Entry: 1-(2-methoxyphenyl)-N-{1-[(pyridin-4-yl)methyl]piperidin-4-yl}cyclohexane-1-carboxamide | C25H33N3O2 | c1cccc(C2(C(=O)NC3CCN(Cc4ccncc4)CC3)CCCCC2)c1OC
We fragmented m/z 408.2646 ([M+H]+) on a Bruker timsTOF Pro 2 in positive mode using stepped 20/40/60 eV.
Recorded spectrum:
m/z (Th),Abund,Ion
91.054,25.7,C7H7+
93.070,4.8,C7H9+
121.066,100.0,C8H9O+
189.128,26.5,C13H17O+
408.265,50.3,C25H34N3O2+
CCS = 197.7
